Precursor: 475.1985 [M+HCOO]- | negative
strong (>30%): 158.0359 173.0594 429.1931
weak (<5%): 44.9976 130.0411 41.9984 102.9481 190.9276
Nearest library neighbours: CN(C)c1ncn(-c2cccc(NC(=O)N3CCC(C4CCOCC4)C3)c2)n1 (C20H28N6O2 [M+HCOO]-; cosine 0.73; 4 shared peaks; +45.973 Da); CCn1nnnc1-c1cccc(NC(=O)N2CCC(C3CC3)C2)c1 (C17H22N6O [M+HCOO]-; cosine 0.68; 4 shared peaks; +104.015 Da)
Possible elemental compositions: C25H26N4O3 (-0.4 ppm), C18H31F4N2O3P (-1.3 ppm), C19H32Cl2N6O (-2.7 ppm), C16H35ClN4O5S (-3.2 ppm); 68 CHNOPSFCl formulas within 5 ppm
What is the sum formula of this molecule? C25H26N4O3
How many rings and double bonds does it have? 15
List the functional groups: amide; benzene ring; piperidine
Top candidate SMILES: CC(=O)Nc1ccc(-c2noc(C3CCN(C(=O)C4(c5ccccc5)CC4)CC3)n2)cc1
Give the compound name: N-(4-{5-[1-(1-PHENYLCYCLOPROPANECARBONYL)PIPERIDIN-4-YL]-1,2,4-OXADIAZOL-3-YL}PHENYL)ACETAMIDE
Which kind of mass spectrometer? Orbitrap ID-X, MSn scans merged into one pseudo-MS2
Which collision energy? NCE 15/20/40/60 merged
